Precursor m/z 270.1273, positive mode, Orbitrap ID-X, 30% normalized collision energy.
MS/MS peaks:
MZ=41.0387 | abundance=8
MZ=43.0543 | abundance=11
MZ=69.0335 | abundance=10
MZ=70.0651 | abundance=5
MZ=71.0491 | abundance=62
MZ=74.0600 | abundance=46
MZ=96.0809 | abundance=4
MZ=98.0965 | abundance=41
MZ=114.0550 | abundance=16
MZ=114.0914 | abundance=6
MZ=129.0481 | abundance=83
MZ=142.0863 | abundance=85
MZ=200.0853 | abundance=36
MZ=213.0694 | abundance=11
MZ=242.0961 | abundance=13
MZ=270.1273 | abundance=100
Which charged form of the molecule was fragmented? [M+H]+. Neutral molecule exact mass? 269.1198. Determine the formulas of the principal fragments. 242.0961 C10H16N3O2S+; 200.0853 C8H14N3OS+; 142.0863 C7H12NO2+; 129.0481 C5H9N2S+; 114.0550 C5H8NO2+; 98.0965 C6H12N+; 74.0600 C3H8NO+; 71.0491 C4H7O+. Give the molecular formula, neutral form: C12H19N3O2S. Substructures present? amide. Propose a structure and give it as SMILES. CCN(C(=O)c1nnc(C(C)C)s1)C1CCOC1.
